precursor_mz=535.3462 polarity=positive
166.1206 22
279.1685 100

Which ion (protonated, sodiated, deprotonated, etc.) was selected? [2M+Na]+
Mass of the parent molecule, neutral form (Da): 256.1787
MolecularFormula: C13H24N2O3
Assign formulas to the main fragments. 279.1685 C13H24N2NaO3+; 166.1206 C8H17NNaO+
Suggested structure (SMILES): CN(CC1CCCCC1O)C(=O)NC1CCOC1
Which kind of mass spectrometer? Bruker timsTOF Pro 2
Which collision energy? stepped 20/40/60 eV
Collision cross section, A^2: 232.6
